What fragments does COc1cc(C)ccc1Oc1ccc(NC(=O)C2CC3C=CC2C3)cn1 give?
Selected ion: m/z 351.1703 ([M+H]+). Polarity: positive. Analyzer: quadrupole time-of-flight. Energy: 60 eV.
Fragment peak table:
strong (>30%): 253.098 [C15H13N2O2+] 122.073 [C8H10O+] 199.087 [C12H11N2O+] 91.055 [C7H7+] 121.065 [C8H9O+]
medium (5-30%): 147.056 [C8H7N2O+] 107.050 [C7H7O+] 92.062 [C7H8+]
Collision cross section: 193.0
